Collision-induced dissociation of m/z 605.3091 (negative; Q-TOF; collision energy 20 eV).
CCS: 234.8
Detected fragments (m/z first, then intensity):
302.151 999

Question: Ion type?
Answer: [2M-H]-
Question: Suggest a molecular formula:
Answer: C16H21N3O3
